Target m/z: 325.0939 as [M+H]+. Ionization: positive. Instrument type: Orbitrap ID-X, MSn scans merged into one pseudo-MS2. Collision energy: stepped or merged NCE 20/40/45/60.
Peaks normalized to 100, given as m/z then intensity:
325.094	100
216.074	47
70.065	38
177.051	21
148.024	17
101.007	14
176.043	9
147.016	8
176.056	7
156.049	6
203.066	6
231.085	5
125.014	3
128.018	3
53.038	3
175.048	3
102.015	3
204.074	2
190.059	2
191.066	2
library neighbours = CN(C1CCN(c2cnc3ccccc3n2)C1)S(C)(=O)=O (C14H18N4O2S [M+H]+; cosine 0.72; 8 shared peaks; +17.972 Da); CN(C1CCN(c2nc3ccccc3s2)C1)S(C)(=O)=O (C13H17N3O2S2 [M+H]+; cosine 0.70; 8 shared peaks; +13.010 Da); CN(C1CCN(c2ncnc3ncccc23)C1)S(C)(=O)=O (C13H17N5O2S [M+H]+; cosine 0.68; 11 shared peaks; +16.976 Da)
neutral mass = 324.0868
candidate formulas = C11H15F3N4O2S (-0.5 ppm), C13H13FN4O5 (-1.2 ppm), C12H19F2N2O2PS (-2.1 ppm); 36 CHNOPSFCl formulas within 5 ppm
formula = C11H15F3N4O2S
fragments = 216.074 C9H9F3N3+, 176.043 C6H5F3N3+, 70.065 C4H8N+
smiles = C1(N(C)S(C)(=O)=O)CCN(c2cc(C(F)(F)F)ncn2)C1
